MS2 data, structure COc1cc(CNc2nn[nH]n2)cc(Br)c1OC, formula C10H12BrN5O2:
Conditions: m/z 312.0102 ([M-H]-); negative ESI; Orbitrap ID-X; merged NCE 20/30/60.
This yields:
high, above 30% of base peak: 42.009 / 78.918 / 268.992 / 312.009. mid, 5-30%: 83.023.
